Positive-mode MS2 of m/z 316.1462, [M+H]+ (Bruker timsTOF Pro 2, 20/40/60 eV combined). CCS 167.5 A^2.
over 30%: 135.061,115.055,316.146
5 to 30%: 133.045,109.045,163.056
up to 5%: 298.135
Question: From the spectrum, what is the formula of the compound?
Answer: C17H18FN3O2
Question: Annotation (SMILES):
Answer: O=C(NC1CC(O)C1n1cccn1)C1(c2ccccc2F)CC1
